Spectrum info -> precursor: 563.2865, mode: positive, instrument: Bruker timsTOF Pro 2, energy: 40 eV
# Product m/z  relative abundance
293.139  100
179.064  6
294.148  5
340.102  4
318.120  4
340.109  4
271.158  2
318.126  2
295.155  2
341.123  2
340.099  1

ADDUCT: [2M+Na]+
FORMULA: C15H18N4O
